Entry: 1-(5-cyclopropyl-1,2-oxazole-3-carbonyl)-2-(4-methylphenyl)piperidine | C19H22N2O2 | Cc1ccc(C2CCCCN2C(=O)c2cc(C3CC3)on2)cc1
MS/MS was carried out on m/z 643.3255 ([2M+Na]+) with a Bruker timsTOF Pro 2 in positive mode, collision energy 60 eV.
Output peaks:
82.065; 4
105.070; 26
119.050; 51
131.086; 8
132.043; 7
157.102; 8
159.081; 11
159.118; 8
174.129; 12
184.112; 7
202.123; 99
333.158; 100
CCS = 272.8
